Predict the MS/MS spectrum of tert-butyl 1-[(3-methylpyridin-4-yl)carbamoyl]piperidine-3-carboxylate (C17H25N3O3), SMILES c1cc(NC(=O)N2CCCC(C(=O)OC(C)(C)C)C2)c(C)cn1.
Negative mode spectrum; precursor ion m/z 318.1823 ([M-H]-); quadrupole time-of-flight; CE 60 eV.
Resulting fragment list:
128.072; 12 (C6H10NO2-)
110.061; 5 (C6H8NO-)
107.062; 100 (C6H7N2-)
83.050; 3 (C5H7O-)
81.035; 7 (C5H5O-)
